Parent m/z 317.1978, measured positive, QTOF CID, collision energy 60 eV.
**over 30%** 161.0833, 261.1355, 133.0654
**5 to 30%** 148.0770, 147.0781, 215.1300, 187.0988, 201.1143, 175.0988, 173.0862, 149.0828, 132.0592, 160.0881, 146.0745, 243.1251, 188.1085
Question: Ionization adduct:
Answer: [M+H]+
Question: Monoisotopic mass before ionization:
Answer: 316.1899
Question: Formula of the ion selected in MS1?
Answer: C17H25N4O2+
Question: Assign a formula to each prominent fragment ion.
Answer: 261.1355 C13H17N4O2+; 215.1300 C12H15N4+; 201.1143 C11H13N4+; 187.0988 C10H11N4+; 175.0988 C9H11N4+; 161.0833 C8H9N4+; 149.0828 C7H9N4+; 148.0770 C9H10NO+
Question: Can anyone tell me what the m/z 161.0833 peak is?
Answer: C8H9N4+
Question: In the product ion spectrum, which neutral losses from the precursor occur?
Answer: C4H8 (butene) to 261.1355
Question: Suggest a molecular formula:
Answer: C17H24N4O2
Question: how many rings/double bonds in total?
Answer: 8
Question: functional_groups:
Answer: ester; aniline nitrogen; pyridine; piperidine; pyrazole
Question: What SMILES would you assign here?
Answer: Cn1ncc2c(N3CCC(C(=O)OC(C)(C)C)CC3)ccnc21
